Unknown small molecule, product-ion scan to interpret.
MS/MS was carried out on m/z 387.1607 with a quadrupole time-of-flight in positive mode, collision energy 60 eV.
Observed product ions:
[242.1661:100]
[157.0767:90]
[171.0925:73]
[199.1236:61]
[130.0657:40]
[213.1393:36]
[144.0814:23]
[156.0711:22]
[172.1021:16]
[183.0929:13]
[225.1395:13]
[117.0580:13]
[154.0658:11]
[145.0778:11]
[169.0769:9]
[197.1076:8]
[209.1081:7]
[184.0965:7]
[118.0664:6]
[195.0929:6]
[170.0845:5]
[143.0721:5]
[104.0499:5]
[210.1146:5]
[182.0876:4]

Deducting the [M+H]+ adduct from the precursor gives 387.1607 - 1.0073 = 386.1534 Da.
113 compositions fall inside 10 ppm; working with C18H22N6O2S (+2.4 ppm; RDBE 11).
Interpreting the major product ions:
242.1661 C15H20N3+, loss of C3H3N3O2S
213.1393 C14H17N2+, loss of C4H6N4O2S
199.1236 C13H15N2+, loss of C5H8N4O2S
183.0929 C12H11N2+, loss of C6H12N4O2S
171.0925 C11H11N2+, loss of C7H12N4O2S
157.0767 C10H9N2+, loss of C8H14N4O2S
130.0657 C9H8N+, loss of C9H15N5O2S
Explained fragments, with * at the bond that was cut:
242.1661 *N1Cc2cnn(-c3ccccc3)c2CC(C)(C)C1
199.1236 *c1cnn(-c2ccccc2)c1CC(*)(C)C
171.0925 *Cc1cnn(-c2ccccc2)c1C*
Pretty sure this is 5-({7,7-dimethyl-1-phenyl-1H,4H,5H,6H,7H,8H-pyrazolo[4,3-c]azepin-5-yl}sulfonyl)-1-methyl-1H-1,2,3-triazole, C18H22N6O2S, SMILES N1(S(=O)(=O)c2cnnn2C)Cc2cnn(-c3ccccc3)c2CC(C)(C)C1.
